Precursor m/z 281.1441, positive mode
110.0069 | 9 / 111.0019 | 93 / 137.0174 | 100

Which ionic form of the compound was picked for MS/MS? [M+H]+
State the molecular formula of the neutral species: C13H20N4OS
Deduced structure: C(c1cn2ccsc2n1)N(C)CC(=O)NC(C)(C)C
Identify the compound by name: N-tert-butyl-2-[({imidazo[2,1-b][1,3]thiazol-6-yl}methyl)(methyl)amino]acetamide
Which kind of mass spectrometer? Bruker timsTOF Pro 2
CE: 60 eV
